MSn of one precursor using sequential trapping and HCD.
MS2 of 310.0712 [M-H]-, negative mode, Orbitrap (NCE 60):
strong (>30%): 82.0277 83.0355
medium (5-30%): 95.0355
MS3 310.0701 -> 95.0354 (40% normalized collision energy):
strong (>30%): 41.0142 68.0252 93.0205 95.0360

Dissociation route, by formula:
C12H13ClN5O3- -(C9H10ClNO3)-> C3H3N4-
Neutral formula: C12H14ClN5O3. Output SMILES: COc1cc(CNc2ncn[nH]2)cc(Cl)c1OCC(N)=O.
